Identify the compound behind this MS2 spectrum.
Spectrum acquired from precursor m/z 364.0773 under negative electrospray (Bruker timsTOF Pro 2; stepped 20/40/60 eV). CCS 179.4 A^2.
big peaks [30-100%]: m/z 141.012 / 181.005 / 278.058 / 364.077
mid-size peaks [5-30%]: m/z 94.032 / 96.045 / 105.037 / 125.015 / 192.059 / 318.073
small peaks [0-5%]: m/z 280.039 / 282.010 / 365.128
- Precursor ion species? [M+HCOO]-
- If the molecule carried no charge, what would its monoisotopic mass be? 319.0787
- Give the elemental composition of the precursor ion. C15H17ClF2NO5-
- Loss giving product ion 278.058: CH4F2O2
- Which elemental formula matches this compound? C14H16ClF2NO3
- RDB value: 6
- Substructure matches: amide; alcohol; benzene ring; pyrrolidine; aryl chloride
- Structural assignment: Cc1cc(Cl)ccc1OCC(=O)N1CCC(O)(C(F)F)C1
